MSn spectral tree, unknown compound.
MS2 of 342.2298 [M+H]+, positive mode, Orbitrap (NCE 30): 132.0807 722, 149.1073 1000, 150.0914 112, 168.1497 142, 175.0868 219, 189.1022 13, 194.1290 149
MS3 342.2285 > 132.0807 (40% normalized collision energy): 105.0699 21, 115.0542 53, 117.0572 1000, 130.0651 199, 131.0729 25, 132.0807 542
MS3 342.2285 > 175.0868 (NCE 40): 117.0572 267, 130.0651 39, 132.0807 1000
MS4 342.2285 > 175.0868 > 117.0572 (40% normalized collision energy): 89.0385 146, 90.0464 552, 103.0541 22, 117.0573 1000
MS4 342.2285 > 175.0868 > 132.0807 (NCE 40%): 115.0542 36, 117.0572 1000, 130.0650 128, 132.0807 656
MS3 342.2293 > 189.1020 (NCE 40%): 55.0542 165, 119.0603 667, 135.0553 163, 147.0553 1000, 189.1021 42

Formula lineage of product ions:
C19H28N5O+ -(C10H18N4O)-> C9H10N+
C19H28N5O+ -(C9H17N3)-> C10H11N2O+ -(C2H4NO)-> C8H7N+
C19H28N5O+ -(C9H17N3)-> C10H11N2O+ -(CHNO)-> C9H10N+
1. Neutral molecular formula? C19H27N5O
2. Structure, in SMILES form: CCc1c(NC(=O)NC2CCCc3cccnc32)cnn1CC(C)C
